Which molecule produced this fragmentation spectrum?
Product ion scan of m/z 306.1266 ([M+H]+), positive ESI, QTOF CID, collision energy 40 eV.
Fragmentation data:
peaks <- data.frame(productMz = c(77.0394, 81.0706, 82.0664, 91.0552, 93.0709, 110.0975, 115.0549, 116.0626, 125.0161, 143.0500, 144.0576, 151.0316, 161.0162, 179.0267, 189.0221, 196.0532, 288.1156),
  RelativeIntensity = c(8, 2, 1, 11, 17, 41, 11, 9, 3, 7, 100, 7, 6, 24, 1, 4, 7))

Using [M+H]+, the arithmetic 306.1266 - 1.0073 gives 305.1193 Da for M.
Formula: C17H20ClNO2, +3.5 ppm, RDBE 8 (one of 41 candidates at 10 ppm).
Fragment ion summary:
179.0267 C10H8ClO+, loss of C7H13NO
115.0549 C9H7+, loss of C8H14ClNO2
110.0975 C7H12N+, loss of C10H9ClO2
93.0709 C7H9+, loss of C10H12ClNO2
91.0552 C7H7+, loss of C10H14ClNO2; benzyl/tropylium
Verdict: O=C(C1CC1c1cccc(Cl)c1)N1CCC2CCC(O)C21 (formula C17H20ClNO2).
